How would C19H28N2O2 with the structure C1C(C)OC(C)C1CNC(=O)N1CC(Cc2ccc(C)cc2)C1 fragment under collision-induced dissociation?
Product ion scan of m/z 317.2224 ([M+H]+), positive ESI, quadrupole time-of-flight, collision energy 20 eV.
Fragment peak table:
+ ≤ 5 %: m/z 112.1128, 273.1969
++ 5–30 %: m/z 162.1287, 188.1078, 205.1344, 217.1345, 299.2124
+++ > 30 %: m/z 143.0862, 145.1019, 317.2235
